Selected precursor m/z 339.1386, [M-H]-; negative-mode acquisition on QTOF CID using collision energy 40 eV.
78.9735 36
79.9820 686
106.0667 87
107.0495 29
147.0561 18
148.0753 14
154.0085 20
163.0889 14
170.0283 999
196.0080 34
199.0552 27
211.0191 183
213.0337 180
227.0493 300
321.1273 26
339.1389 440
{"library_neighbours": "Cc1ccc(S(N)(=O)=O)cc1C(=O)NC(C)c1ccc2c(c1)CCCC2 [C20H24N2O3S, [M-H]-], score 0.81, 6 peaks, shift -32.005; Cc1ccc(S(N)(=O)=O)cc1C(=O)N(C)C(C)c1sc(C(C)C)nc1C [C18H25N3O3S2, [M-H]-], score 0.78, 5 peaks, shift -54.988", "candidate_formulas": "C16H24N2O4S (+0.6 ppm), C11H25ClN6O2S (+3.1 ppm), C19H23F3S (-4.1 ppm), C17H25FN2S2 (+4.6 ppm), C8H20F4N6O4 (-6.9 ppm); 57 CHNOPSFCl formulas within 10 ppm", "formula": "C16H24N2O4S", "smiles": "Cc1c(C(=O)NCC2(O)CCCCCC2)cccc1S(N)(=O)=O"}
